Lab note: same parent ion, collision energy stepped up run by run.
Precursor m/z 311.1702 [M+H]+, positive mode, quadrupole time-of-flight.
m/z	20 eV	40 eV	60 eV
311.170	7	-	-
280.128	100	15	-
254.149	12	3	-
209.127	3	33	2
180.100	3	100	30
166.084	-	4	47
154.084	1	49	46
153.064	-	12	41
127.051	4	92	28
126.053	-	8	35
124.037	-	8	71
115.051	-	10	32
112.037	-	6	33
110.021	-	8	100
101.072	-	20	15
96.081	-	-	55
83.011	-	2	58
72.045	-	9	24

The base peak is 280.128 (C11H17F3N3O2+) when the collision energy is low and 110.021 (C3H3F3N+) when it is high.
fragments: 280.128 C11H17F3N3O2+, 254.149 C10H19F3N3O+, 209.127 C9H16F3N2+, 180.100 C8H13F3N+, 166.084 C7H11F3N+, 154.084 C6H11F3N+, 153.064 C5H8F3N2+, 127.051 C5H7N2O2+
formula: C12H21F3N4O2
smiles: FC(F)(F)CN1CCN(CC(=O)NC(=O)NC)C(C)(C)C1
